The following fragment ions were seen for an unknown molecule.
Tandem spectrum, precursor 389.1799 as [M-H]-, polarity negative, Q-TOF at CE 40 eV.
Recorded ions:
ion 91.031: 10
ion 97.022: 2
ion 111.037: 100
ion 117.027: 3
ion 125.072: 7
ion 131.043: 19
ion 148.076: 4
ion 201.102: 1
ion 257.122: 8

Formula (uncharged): C20H24F2N4O2
Enter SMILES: C1CN(C(=O)CCc2ccccc2)CCC1NC(=O)Cn1ccc(C(F)F)n1
Can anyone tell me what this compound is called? 2-[3-(difluoromethyl)-1H-pyrazol-1-yl]-N-[1-(3-phenylpropanoyl)piperidin-4-yl]acetamide
